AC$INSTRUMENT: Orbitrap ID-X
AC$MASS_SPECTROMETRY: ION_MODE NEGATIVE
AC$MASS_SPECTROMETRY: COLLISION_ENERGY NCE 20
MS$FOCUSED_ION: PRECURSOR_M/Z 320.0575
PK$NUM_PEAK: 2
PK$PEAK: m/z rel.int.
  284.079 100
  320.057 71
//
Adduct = [M+Cl]-
Neutral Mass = 285.0873
Formula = C10H12FN5O4
Neutral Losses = ClH (hydrogen chloride) to 284.079
Class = Nucleosides, nucleotides, and analogues > Purine nucleosides
Smiles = Nc1nc(F)nc2c1ncn2C1OC(CO)C(O)C1O
Name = Fludarabine
